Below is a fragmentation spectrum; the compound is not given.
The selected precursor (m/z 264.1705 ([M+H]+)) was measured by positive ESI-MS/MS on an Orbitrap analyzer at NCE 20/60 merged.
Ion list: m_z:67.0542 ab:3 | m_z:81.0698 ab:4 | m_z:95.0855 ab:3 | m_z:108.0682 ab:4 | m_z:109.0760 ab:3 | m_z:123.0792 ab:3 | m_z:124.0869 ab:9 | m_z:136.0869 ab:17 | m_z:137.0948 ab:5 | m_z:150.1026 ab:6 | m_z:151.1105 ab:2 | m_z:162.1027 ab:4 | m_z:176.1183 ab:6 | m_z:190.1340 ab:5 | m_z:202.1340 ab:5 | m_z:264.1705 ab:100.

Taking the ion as [M+H]+, the neutral mass is 264.1705 - 1.0073 = 263.1632 Da.
4 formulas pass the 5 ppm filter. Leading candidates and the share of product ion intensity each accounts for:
C14H21N3O2 -0.6 ppm, 100%
C9H22ClN7 +2.7 ppm, 11%
C7H21N9S -3.2 ppm, 42%
C11H22FN3O3 -4.9 ppm, 18%
C14H21N3O2 accounts for m/z 150.1026 as C8H12N3+, something the runner-up C7H21N9S cannot do.
Final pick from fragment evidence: C14H21N3O2, at -0.6 ppm, RDBE 6.
My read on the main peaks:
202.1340 C12H16N3+, loss of C2H6O2
176.1183 C10H14N3+, loss of C4H8O2
150.1026 C8H12N3+, loss of C6H10O2
136.0869 C7H10N3+, loss of C7H12O2
124.0869 C6H10N3+, loss of C8H12O2
Product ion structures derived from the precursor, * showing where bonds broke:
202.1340 *CC1CCCN(c2cc(CC)ncn2)C1
124.0869 *N(*)c1cc(CC)ncn1
Hence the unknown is CCc1cc(N2CCCC(CCC(=O)O)C2)ncn1, corresponding to C14H21N3O2.
